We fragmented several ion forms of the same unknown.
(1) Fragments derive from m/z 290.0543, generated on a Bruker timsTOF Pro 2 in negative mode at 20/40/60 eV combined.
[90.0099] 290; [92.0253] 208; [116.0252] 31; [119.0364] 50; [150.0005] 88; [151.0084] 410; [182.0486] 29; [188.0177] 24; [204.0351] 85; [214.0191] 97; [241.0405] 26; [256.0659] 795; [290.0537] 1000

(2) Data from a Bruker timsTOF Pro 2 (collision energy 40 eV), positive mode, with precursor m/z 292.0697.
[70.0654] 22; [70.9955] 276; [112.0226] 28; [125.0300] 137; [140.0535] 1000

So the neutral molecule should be 291.0616 from 290.0543 as [M-H]-, 291.0624 from 292.0697 as [M+H]+.
- Formula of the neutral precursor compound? C12H13N5S2
- Major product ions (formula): from the [M+H]+ precursor, 140.0535 C7H10NS+; 125.0300 C6H7NS+
- Putative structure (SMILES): CCCc1nc(CSc2ncc(C#N)c(N)n2)cs1
